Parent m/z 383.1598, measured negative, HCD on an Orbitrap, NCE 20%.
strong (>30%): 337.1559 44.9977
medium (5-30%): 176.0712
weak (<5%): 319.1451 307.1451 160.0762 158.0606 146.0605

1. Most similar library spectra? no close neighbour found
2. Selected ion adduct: [M+HCOO]-
3. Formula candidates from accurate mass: C20H25ClF2 (+0.9 ppm), C13H27N2O6P (+2.7 ppm), C17H32Cl2S (+4.2 ppm), C20H22N2O3 (-4.3 ppm); 24 CHNOPSFCl formulas within 5 ppm
4. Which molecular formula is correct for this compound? C20H22N2O3
5. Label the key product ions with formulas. 337.1559 C20H21N2O3-, 176.0712 C10H10NO2-, 160.0762 C10H10NO-
6. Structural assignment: CNC(=O)c1cccc(CCNC(=O)c2cccc3c2CCOC3)c1
